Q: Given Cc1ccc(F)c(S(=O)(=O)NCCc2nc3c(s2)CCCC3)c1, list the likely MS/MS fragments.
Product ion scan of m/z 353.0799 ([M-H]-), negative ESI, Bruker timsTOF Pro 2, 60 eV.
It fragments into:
109.0451 | 3 [C7H6F-]; 111.0286 | 2; 124.0222 | 80 [C6H6NS-]; 124.0546 | 3; 124.0589 | 8; 136.0226 | 4 [C7H6NS-]; 149.0281 | 3; 150.0358 | 5; 152.0534 | 100 [C8H10NS-]
CCS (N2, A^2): 185.7
